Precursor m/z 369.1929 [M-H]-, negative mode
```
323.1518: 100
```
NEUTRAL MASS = 370.2005
FORMULA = C20H26N4O3
FRAGMENTS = 323.1518 C18H19N4O2-
NEUTRAL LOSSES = C2H6O (ethanol) to 323.1518
NAME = ethyl N-(2-{[4-methyl-1-(1,2,3,4-tetrahydronaphthalen-1-yl)-1H-pyrazol-5-yl]carbamoyl}ethyl)carbamate
SMILES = CCOC(=O)NCCC(=O)Nc1c(C)cnn1C1CCCc2ccccc21
INSTRUMENT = Bruker timsTOF Pro 2
COLLISION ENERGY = 20 eV
CCS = 195.0
